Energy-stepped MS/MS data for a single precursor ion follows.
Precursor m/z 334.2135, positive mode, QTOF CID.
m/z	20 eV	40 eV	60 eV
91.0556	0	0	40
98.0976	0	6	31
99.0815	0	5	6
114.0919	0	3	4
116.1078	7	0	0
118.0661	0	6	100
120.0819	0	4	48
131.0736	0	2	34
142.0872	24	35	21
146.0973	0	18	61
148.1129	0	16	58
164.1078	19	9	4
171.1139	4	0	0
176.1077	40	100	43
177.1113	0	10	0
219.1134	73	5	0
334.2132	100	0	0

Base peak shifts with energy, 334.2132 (C18H28N3O3+) first, then 118.0661 (C8H8N+) at the top of the ramp.
{"adduct": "[M+H]+", "fragments": "219.1134 C12H15N2O2+; 176.1077 C11H14NO+; 164.1078 C10H14NO+; 148.1129 C10H14N+; 146.0973 C10H12N+; 142.0872 C7H12NO2+; 131.0736 C9H9N+; 120.0819 C8H10N+", "formula": "C18H27N3O3", "smiles": "c1cccc(CNC(=O)N2CCCC2(C)CO)c1N1CCOCC1"}
